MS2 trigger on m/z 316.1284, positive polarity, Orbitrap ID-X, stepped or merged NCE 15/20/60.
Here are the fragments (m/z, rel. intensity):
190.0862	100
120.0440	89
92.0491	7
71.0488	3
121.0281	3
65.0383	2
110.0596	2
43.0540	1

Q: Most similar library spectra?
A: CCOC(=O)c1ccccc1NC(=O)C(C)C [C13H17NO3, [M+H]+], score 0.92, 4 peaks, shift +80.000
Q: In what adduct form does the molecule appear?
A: [M+H]+
Q: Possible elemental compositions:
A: C11H17F4N3O3 (+1.6 ppm), C10H26N3O2PS2 (+2.3 ppm), C16H17N3O4 (-2.5 ppm), C16H20ClF2NO (+3.1 ppm), C8H19ClFN7O3 (-3.4 ppm); 19 CHNOPSFCl formulas within 5 ppm
Q: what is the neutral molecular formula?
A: C16H17N3O4
Q: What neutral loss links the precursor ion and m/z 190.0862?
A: C5H6N2O2
Q: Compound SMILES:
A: CCCC(=O)Nc1ccc(C(=O)NNC(=O)c2ccco2)cc1
